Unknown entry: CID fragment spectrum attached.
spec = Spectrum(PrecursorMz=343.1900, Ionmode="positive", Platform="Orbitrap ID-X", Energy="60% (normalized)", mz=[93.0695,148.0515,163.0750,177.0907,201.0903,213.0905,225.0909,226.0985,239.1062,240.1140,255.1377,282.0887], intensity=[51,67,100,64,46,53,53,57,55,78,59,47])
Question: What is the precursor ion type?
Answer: [M+H]+
Question: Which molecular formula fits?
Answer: C21H26O4
Question: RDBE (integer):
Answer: 9
Question: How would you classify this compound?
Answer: Lipids and lipid-like molecules > Steroids and steroid derivatives
Question: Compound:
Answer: Neotriptophenolide
Question: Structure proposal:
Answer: COc1c(C(C)C)cc(O)c2c1CCC1C3=C(CCC21C)C(=O)OC3
